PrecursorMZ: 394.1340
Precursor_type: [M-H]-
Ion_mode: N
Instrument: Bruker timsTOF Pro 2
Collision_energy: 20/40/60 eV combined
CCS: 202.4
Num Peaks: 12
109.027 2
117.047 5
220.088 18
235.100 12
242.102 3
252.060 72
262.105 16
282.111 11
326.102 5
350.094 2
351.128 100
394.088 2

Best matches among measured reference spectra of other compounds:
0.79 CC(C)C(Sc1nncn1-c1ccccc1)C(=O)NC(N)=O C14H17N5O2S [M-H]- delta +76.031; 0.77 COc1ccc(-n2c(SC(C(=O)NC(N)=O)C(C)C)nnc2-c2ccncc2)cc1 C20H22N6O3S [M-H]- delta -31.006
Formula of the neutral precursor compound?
C20H21N5O2S
What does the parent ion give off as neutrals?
CHNO (isocyanic acid) to 351.128
Functional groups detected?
amide; imide; urea; thioether; benzene ring
In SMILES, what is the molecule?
c1cccc(-c2nnc(SC(C(=O)NC(N)=O)C(C)C)n2-c2ccccc2)c1
Compound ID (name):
{2-[(4,5-diphenyl-4H-1,2,4-triazol-3-yl)sulfanyl]-3-methylbutanoyl}urea
